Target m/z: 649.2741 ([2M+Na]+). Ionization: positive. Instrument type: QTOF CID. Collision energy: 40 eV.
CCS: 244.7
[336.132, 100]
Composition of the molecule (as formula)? C17H19N3O3. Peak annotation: 336.132 C17H19N3NaO3+.
